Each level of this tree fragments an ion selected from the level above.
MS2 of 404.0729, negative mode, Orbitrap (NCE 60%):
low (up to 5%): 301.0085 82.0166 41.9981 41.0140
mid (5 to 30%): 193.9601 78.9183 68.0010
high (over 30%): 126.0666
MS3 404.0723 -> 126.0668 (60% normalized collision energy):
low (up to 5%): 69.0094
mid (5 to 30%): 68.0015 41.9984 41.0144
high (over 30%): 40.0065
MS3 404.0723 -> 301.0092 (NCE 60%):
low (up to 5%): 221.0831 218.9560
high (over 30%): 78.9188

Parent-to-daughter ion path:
C17H19BrN5O2- -(C12H11BrN2O)-> C5H8N3O-
C17H19BrN5O2- -(C4H9NO2)-> C13H10BrN4-
Adduct	[M-H]-
Formula	C17H20BrN5O2
Smiles	CN(C)Cc1nc(C(C)(C)NC(=O)c2cc3ccc(Br)cc3[nH]2)no1
